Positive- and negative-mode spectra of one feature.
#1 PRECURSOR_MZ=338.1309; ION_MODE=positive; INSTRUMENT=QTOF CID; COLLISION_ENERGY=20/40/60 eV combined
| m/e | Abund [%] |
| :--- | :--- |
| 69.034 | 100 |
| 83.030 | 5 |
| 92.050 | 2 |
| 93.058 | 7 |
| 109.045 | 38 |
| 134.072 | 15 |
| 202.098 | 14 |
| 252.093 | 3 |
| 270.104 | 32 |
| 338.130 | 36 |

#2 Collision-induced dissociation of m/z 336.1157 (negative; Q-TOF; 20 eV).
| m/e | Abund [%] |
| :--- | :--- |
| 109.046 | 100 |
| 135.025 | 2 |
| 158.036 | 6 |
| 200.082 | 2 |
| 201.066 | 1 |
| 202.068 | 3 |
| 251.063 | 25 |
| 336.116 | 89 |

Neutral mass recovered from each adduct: 337.1236 from 338.1309 as [M+H]+, 337.1230 from 336.1157 as [M-H]-.
formula	C19H16FN3O2
fragments	from the [M+H]+ precursor, 270.104 C15H13FN3O+, 202.098 C11H12N3O+, 134.072 C7H8N3+, 109.045 C7H6F+, 93.058 C6H7N+
smiles	O=C(Cc1cccc(F)c1)Nc1cccc(-c2noc(C3CC3)n2)c1
